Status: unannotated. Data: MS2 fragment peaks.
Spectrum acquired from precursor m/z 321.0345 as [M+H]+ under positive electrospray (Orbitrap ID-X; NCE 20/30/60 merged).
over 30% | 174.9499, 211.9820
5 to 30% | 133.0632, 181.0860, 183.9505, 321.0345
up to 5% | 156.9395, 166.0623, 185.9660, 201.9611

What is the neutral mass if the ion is [M+H]+? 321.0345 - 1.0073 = 320.0272 Da.
Allowing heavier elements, C13H13BrN4O fits at -0.2 ppm (RDBE 9).
Working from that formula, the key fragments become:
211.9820 C7H7BrN3+, loss of C6H7NO
183.9505 C5H3BrN3+, loss of C8H11NO
133.0632 C7H7N3+, loss of C6H7BrNO
Which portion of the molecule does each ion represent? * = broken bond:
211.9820 *C1CN(c2ncc(Br)cn2)C1
133.0632 *c1cnc(N2CC(*)C2)nc1
Match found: C13H13BrN4O / Cc1cc(OC2CN(c3ncc(Br)cn3)C2)ccn1
